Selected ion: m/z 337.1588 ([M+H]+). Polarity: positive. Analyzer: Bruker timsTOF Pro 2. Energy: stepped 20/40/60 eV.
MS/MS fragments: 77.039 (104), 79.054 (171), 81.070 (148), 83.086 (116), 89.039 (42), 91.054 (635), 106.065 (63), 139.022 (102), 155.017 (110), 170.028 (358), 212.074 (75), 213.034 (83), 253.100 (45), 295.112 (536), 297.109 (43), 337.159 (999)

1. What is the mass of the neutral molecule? 336.1508
2. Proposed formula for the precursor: C17H25N2O3S+
3. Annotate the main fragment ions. 295.112 C14H19N2O3S+; 170.028 C7H8NO2S+; 91.054 C7H7+; 81.070 C6H9+; 79.054 C6H7+
4. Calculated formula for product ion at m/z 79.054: C6H7+
5. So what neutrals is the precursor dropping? C3H6 (propene) to 295.112
6. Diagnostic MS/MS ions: 91.054 = benzyl/tropylium; 77.039 = phenyl
7. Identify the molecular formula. C17H24N2O3S
8. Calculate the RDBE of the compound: 7
9. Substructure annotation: amide, sulfonamide, benzene ring
10. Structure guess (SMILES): CC(C)NS(=O)(=O)c1cccc(CNC(=O)CC2C=CCC2)c1
